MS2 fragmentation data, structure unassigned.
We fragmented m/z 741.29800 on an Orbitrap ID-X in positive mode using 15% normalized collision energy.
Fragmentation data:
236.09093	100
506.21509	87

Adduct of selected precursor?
[M+H]+
Formula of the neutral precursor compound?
C37H48N4O8S2
Title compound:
Odevixibat
SMILES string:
CCCCC1(CCCC)CN(c2ccccc2)c2cc(SC)c(OCC(=O)NC(C(=O)NC(CC)C(=O)O)c3ccc(O)cc3)cc2S(=O)(=O)N1
